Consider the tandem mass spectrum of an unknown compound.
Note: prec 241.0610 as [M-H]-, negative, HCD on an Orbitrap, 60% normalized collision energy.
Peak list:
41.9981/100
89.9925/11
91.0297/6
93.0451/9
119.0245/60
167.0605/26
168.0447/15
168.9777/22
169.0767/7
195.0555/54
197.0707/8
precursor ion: C13H9N2O3-
diagnostic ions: 41.9981 = cyanate
formula: C13H10N2O3
rdbe: 10
groups: carboxylic acid, amide, benzene ring, pyridine
smiles: O=C(Nc1cnccc1C(=O)O)c1ccccc1
